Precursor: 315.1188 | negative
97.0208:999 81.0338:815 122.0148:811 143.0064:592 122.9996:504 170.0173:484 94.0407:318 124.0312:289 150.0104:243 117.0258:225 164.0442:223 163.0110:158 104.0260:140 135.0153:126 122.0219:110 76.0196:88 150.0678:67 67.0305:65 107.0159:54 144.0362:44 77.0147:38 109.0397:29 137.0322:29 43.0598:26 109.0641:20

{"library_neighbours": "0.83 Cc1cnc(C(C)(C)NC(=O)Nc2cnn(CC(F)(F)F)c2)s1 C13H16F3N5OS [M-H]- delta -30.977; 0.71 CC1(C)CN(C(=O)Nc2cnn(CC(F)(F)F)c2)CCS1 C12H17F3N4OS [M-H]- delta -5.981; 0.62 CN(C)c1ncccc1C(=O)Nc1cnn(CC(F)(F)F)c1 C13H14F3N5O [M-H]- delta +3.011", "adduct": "[M-H]-", "neutral_mass": "316.1259", "formula": "C12H15F3N6O", "fragments": "170.0173 C6H2F2N3O-, 150.0104 C6HFN3O-, 124.0312 C5H3FN3-, 122.0148 C5HFN3-, 94.0407 C4H4N3-", "rdbe": "7", "smiles": "Cc1nn(C)c(C)c1NC(=O)Nc1cnn(CC(F)(F)F)c1", "name": "1-[1-(2,2,2-trifluoroethyl)-1H-pyrazol-4-yl]-3-(1,3,5-trimethyl-1H-pyrazol-4-yl)urea", "instrument": "Bruker timsTOF Pro 2", "collision_energy": "40 eV", "ccs": "187.3"}
